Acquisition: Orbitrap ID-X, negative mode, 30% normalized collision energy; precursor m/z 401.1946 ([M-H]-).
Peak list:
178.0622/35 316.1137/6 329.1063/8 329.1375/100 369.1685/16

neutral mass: 402.2016
formula: C19H26N6O4
fragments: 369.1685 C18H21N6O3-; 329.1375 C15H17N6O3-; 178.0622 C8H8N3O2-
smiles: O=c1n(C)c(=O)c2cc(C(=O)NCCCn3ccnc3)n(CCCOC)c2n1C
